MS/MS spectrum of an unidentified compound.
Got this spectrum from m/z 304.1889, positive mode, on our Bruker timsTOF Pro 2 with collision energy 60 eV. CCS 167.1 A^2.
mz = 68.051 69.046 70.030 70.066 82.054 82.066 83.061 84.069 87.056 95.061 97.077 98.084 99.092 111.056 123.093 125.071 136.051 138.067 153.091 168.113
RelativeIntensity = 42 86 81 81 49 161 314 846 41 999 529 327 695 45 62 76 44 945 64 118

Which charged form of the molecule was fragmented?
[M+H]+
What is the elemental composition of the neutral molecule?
C14H21N7O
Which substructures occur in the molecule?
tertiary amine; urea; piperazine; imidazole; pyrazole
Structure, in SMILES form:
CN1CCN(C(=O)NCCn2cccn2)CC1c1ncc[nH]1
